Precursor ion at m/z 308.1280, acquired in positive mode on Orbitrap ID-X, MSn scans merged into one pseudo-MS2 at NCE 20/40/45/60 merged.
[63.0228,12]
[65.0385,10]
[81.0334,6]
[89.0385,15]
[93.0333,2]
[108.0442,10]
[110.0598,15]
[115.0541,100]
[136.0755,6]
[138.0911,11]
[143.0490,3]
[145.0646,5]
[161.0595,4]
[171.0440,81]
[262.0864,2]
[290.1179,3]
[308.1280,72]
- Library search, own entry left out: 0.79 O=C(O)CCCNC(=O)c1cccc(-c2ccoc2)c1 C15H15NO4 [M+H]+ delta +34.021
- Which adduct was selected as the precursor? [M+H]+
- Which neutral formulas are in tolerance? C19H17NO3 (-0.4 ppm), C14H18ClN5O (+2.4 ppm), C12H17N7OS (-2.6 ppm), C12H14FN7O2 (+4.6 ppm); 20 CHNOPSFCl formulas within 5 ppm
- Elemental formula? C19H17NO3
- Formula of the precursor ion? C19H18NO3+
- Determine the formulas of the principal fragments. 171.0440 C11H7O2+; 115.0541 C9H7+; 110.0598 C6H8NO+; 89.0385 C7H5+; 63.0228 C5H3+
- Proposed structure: CCOc1ccc(NC(=O)c2cc3ccccc3cc2O)cc1
